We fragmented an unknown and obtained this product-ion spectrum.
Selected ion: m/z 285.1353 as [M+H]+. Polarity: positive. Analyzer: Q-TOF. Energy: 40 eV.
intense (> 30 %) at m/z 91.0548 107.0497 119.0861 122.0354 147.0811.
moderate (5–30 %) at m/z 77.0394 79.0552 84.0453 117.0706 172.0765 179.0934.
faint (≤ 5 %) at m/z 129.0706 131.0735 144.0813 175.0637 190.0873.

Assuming [M+H]+, what neutral mass results? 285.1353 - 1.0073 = 284.1280 Da.
At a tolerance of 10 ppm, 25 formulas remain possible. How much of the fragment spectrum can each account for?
C12H17FN4O3 -1.6 ppm, 95%
C15H16N4O2 +2.5 ppm, 96%
C13H21N2O3P -3.4 ppm, 84%
C8H13FN10O +7.9 ppm, 94%
C12H20N4O2S -9.4 ppm, 95%
Record: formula C15H16N4O2; mass accuracy +2.5 ppm; RDBE 10; chosen by fragment support.
Fragment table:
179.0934 C8H11N4O+, loss of C7H6O
147.0811 C10H11O+, loss of C5H6N4O
122.0354 C5H4N3O+, loss of C10H13NO
119.0861 C9H11+, loss of C6H6N4O2
107.0497 C7H7O+, loss of C8H10N4O
91.0548 C7H7+, loss of C8H10N4O2; benzyl/tropylium
84.0453 C4H6NO+, loss of C11H11N3O
79.0552 C6H7+, loss of C9H10N4O2
77.0394 C6H5+, loss of C9H12N4O2; phenyl
Parts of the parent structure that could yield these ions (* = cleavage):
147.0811 *Cc1ccccc1OCC(*)C
122.0354 *C(=O)Nc1cccnn1
91.0548 *Cc1ccccc1*
79.0552 *c1ccccc1*
The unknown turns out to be 3-methyl-N-(pyridazin-3-yl)-2,3,4,5-tetrahydro-1,4-benzoxazepine-4-carboxamide; its formula is C15H16N4O2 and its SMILES is O=C(Nc1cccnn1)N1Cc2ccccc2OCC1C.
